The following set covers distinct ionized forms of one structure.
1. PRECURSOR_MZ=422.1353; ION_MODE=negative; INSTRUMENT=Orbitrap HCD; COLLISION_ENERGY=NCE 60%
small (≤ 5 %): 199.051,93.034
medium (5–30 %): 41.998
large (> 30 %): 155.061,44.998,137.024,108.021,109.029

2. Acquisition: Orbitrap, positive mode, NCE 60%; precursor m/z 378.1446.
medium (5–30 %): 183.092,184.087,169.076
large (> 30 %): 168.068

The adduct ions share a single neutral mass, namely 377.1371 from 422.1353 as [M+HCOO]-, 377.1373 from 378.1446 as [M+H]+.
So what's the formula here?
C21H19N3O4
For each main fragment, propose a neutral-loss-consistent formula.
from the [M+HCOO]- precursor, 155.061 C10H7N2-, 109.029 C6H5O2-, 93.034 C6H5O-, 44.998 CHO2-, 41.998 CNO-
Predicted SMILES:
c1(CNC(=O)C(C)Oc2ccc3c(c2)OCO3)cccnc1-c1ccncc1
Compound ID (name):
N-([2,4'-bipyridin]-3-ylmethyl)-2-(benzo[d][1,3]dioxol-5-yloxy)propanamide
